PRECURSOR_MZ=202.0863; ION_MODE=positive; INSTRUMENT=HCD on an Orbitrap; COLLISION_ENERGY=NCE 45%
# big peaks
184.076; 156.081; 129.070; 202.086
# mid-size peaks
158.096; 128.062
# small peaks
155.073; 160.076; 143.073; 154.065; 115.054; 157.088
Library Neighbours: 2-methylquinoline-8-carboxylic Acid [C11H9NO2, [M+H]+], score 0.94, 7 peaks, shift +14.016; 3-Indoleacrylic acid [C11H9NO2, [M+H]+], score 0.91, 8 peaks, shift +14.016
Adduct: [M+H]+
Formula: C12H11NO2
Fragments: 184.076 C12H10NO+, 158.096 C11H12N+, 156.081 C11H10N+, 155.073 C11H9N+
Smiles: c1cccc2nc(C)c(C(=O)O)c(C)c12
